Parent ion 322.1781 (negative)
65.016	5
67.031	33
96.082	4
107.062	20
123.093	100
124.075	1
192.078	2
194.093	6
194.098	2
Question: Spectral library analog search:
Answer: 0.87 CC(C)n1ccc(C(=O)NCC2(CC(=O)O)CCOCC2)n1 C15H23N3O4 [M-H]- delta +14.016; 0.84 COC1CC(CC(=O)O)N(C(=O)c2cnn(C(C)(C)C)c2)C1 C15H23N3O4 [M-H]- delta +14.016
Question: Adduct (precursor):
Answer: [M-H]-
Question: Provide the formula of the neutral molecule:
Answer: C16H25N3O4
Question: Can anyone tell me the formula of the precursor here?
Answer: C16H24N3O4-
Question: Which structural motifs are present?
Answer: carboxylic acid; amide; pyrazole
Question: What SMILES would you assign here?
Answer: CC(C)(C)n1cc(C(=O)N(CCC(=O)O)C2CCOCC2)cn1
Question: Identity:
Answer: 3-[1-(1-tert-butyl-1H-pyrazol-4-yl)-N-(oxan-4-yl)formamido]propanoic acid
Question: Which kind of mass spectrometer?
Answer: Bruker timsTOF Pro 2
Question: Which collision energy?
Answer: 60 eV
Question: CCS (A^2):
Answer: 184.3
